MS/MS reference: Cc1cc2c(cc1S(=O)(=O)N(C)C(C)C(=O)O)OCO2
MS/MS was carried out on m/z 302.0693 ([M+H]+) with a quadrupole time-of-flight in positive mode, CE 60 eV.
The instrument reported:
77.039 999
79.055 198
89.040 25
93.036 34
105.033 280
107.050 31
121.029 32
124.008 53
135.044 231
135.050 29
136.053 36
151.038 210
Ion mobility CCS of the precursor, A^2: 159.2
